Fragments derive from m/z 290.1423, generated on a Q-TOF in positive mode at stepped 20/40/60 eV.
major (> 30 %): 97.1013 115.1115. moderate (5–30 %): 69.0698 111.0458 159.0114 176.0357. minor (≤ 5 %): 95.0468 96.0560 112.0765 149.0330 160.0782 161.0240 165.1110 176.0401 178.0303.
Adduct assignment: [M+H]+. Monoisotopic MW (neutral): 289.1348. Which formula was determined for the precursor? C13H24NO4S+. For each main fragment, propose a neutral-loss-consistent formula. 159.0114 C6H7O3S+, 115.1115 C7H15O+, 97.1013 C7H13+, 69.0698 C5H9+. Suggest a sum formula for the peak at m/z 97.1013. C7H13+. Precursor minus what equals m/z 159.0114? C7H17NO. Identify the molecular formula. C13H23NO4S. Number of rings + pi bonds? 3. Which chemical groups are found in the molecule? alcohol; sulfonamide; furan. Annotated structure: c1(C)cc(S(=O)(=O)NC(CCO)C(C)(C)C)c(C)o1. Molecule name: N-(1-hydroxy-4,4-dimethylpentan-3-yl)-2,5-dimethylfuran-3-sulfonamide.
